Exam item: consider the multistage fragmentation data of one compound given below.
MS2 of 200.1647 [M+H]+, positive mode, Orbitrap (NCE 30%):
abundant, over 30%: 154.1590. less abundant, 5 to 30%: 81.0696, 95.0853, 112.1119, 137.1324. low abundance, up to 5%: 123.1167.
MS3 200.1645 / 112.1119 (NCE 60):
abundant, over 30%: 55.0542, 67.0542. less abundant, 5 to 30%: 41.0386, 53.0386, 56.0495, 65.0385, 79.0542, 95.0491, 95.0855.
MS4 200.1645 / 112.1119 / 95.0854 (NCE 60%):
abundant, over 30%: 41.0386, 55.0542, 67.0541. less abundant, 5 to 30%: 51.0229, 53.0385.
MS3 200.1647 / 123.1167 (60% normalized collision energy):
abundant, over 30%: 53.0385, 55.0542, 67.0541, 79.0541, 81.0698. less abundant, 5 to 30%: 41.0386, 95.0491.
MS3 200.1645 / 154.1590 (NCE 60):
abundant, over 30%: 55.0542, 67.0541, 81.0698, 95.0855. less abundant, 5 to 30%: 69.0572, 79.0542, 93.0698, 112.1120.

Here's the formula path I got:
C11H22NO2+, minus C4H8O2 gives C7H14N+, minus H3N gives C7H11+
C11H22NO2+, minus C2H7NO2 gives C9H15+
C11H22NO2+, minus CH2O2 gives C10H20N+
Top-ranked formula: C11H21NO2. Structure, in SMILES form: CC1CCC(C(C)C)C(N)(C(=O)O)C1.
